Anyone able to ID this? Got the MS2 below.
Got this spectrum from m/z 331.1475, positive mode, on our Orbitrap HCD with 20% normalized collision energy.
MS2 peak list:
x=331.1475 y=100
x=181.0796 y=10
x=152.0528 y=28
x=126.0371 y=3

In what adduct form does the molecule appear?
[M+H]+
Which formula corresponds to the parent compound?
C18H22N2O2S
Molecular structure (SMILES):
Cc1cccc(OCC(=O)N(C)C2CCCc3nc(C)sc32)c1
